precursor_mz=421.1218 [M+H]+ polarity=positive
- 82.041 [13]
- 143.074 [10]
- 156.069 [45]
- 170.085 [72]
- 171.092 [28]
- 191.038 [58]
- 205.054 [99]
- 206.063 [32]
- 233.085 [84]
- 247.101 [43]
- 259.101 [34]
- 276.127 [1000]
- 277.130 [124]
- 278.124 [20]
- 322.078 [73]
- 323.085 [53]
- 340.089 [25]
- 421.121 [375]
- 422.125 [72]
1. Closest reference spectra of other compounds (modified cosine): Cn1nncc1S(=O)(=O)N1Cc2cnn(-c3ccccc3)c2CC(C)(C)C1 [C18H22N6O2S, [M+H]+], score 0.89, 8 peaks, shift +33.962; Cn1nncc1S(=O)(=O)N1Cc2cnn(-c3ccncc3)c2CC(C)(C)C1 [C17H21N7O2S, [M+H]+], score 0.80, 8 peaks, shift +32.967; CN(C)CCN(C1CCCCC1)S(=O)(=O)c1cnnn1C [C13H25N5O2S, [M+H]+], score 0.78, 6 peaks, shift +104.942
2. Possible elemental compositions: C18H21ClN6O2S (+2.4 ppm), C16H17F5N6S (-2.5 ppm), C14H20F4N2O8 (-2.5 ppm), C24H21FN2S2 (+3.6 ppm); 239 CHNOPSFCl formulas within 10 ppm
3. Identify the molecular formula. C18H21ClN6O2S
4. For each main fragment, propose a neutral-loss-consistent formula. 322.078 C15H17ClN3OS+; 156.069 C10H8N2+
5. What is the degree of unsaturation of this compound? 11
6. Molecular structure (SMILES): Cn1nncc1S(=O)(=O)N1Cc2cnn(-c3ccccc3Cl)c2CC(C)(C)C1
7. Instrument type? Bruker timsTOF Pro 2
8. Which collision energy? 20/40/60 eV combined
9. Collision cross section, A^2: 195.5
